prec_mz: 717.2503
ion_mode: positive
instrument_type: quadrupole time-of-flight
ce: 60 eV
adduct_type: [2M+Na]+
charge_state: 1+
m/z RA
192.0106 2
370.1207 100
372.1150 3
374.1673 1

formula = C17H21N3O3S
